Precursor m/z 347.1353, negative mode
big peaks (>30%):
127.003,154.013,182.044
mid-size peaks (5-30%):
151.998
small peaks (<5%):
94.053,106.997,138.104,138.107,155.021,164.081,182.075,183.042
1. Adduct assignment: [M-H]-
2. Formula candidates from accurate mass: C18H27Cl2FO (+0.8 ppm), C17H21FN4OS (+1.6 ppm), C19H22ClFN2O (+6.1 ppm), C12H27F2N2O3PS (-6.4 ppm), C8H20F3N8O2P (+7.7 ppm); 68 CHNOPSFCl formulas within 10 ppm
3. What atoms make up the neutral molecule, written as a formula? C17H21FN4OS
4. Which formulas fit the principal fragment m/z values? 182.044 C9H9FNS-, 154.013 C7H5FNS-, 127.003 C6H4FS-
5. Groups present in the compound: urea; thioether; benzene ring; pyrazole; aryl fluoride
6. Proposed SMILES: n1cc(CCCNC(=O)NC2CCSc3c(F)cccc32)c(C)[nH]1
7. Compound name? 1-(8-fluoro-3,4-dihydro-2H-1-benzothiopyran-4-yl)-3-[3-(5-methyl-1H-pyrazol-4-yl)propyl]urea
8. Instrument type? Bruker timsTOF Pro 2
9. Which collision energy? 40 eV
10. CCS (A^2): 178.7
